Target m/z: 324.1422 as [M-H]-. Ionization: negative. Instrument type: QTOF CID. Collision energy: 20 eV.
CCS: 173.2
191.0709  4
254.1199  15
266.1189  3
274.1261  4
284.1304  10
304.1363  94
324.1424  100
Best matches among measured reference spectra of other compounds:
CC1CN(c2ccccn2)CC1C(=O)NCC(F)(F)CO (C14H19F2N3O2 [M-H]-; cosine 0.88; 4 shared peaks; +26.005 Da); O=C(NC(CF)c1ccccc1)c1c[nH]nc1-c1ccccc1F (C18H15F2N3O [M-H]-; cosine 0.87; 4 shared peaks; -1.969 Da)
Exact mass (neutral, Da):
325.1489
From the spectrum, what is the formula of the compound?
C17H21F2NO3
Give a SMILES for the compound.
O=C(c1ccc2c(c1O)CCCC2)N1CCC(F)(F)C(CO)C1
